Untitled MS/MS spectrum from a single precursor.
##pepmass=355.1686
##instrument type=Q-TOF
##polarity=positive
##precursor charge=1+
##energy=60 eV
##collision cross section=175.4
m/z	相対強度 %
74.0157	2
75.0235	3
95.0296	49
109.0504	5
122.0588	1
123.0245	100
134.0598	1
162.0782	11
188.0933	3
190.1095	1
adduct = [M+H]+
neutral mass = 354.1604
fragments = 123.0245 C7H4FO+; 95.0296 C6H4F+
formula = C18H19FN6O
groups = amide, aniline nitrogen, benzene ring, pyrimidine, aryl fluoride
smiles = Cc1cc(N2CCCN(C(=O)c3cccc(F)c3)CC2)n2ncnc2n1
